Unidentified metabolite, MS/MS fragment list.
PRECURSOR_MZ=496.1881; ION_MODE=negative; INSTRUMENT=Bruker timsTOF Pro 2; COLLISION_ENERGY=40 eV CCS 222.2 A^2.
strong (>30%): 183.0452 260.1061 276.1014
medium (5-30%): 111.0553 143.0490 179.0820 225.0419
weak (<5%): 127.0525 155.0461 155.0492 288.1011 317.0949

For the [M-H]- case the neutral comes to 496.1881 + 1.0073 = 497.1954 Da.
Formula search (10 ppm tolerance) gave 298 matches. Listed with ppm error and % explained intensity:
C20H29F2N9S2 -0.3 ppm, 100%
C20H29FN7O5P +0.4 ppm, 100%
C29H27N3O5 +0.6 ppm, 100%
C22H27N9O3S -0.8 ppm, 100%
Candidate C29H27N3O5 preferred (+0.6 ppm, RDBE 18); candidates such as C20H29F2N9S2 achieve the same coverage only with more heteroatom kinds.
Proposed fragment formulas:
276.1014 C18H14NO2-, loss of C11H12N2O3
260.1061 C18H14NO-, loss of C11H12N2O4
183.0452 C12H7O2-, loss of C17H19N3O3
179.0820 C9H11N2O2-, loss of C20H15NO3
155.0492 C11H7O-, loss of C18H19N3O4
143.0490 C10H7O-, loss of C19H19N3O4
111.0553 C5H7N2O-, loss of C24H19NO4
Likely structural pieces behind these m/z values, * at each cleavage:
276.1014 *Oc1cc2ccccc2cc1C(=O)NCc1ccccc1
260.1061 *c1cc2ccccc2cc1C(=O)NCc1ccccc1
179.0820 *N1CCN(C(=O)c2ccco2)CC1
143.0490 *Oc1cc2ccccc2cc1*
It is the C29H27N3O5 compound drawn as C1CN(C(=O)COc2cc3ccccc3cc2C(=O)NCc2ccccc2)CCN1C(=O)c1ccco1.
